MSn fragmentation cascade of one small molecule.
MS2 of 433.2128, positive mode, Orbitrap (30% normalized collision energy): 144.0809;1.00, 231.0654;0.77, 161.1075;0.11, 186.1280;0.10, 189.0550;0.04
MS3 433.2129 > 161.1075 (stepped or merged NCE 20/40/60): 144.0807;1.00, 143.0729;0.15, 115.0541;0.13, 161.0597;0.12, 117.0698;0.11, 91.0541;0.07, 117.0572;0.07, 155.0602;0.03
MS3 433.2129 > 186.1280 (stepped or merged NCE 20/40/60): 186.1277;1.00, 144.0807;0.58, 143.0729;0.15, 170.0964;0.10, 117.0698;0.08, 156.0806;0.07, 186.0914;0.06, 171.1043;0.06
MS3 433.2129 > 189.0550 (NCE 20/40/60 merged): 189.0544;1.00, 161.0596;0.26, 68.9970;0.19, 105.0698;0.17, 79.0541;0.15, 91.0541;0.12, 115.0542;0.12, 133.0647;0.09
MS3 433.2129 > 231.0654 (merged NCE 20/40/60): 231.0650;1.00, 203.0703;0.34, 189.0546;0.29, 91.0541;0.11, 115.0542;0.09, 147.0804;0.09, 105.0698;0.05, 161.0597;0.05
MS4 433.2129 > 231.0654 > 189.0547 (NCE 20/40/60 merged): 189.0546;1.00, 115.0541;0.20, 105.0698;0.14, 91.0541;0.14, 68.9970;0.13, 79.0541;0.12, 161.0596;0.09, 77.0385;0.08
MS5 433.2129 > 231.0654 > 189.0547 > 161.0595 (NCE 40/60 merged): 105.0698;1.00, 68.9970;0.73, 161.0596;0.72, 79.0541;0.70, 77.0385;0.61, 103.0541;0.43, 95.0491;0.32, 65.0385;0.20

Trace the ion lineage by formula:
C26H29N2O4+ -(C16H16O4)-> C10H13N2+
C26H29N2O4+ -(C15H20N2O)-> C11H9O3+
C26H29N2O4+ -(C13H18N2)-> C13H11O4+ -(C2H2O)-> C11H9O3+ -(CO)-> C10H9O2+
1. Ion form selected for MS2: [M+H]+
2. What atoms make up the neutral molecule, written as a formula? C26H28N2O4
3. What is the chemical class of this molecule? Coumarins and derivatives
4. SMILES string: Cc1cc(=O)oc2cc(OC(C)C)c(CCC(=O)NCCc3c[nH]c4ccccc34)cc12
